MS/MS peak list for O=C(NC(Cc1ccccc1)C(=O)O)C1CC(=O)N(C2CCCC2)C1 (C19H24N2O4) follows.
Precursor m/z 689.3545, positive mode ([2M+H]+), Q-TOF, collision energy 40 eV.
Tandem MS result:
up to 5%: m/z 299.1759
5 to 30%: m/z 98.0972	231.1138	248.0933	277.1187
over 30%: m/z 345.1816
